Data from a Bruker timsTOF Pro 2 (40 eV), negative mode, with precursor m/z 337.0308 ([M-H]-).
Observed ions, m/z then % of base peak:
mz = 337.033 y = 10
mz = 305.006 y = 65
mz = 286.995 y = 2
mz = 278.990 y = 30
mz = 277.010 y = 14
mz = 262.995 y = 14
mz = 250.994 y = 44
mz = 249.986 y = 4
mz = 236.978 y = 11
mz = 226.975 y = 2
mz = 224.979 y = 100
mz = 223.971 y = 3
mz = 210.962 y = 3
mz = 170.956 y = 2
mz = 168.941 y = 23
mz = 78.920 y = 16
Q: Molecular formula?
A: C13H15BrN4O2
Q: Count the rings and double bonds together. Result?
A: 8
Q: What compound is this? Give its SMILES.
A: COC(=O)C1CCc2nnc(-c3cc(Br)c[nH]3)n2CC1
Q: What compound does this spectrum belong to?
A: methyl 3-(4-bromo-1H-pyrrol-2-yl)-5H,6H,7H,8H,9H-[1,2,4]triazolo[4,3-a]azepine-7-carboxylate
